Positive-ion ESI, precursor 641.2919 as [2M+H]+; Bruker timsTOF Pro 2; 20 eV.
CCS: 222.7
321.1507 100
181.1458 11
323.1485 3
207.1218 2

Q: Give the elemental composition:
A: C14H20N6OS
Q: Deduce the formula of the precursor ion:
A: C28H41N12O2S2+
Q: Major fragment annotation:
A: 321.1507 C14H21N6OS+, 181.1458 C9H17N4+
Q: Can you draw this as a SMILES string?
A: Cc1csc(NC(=O)NCCCc2nnc3n2CCCC3)n1
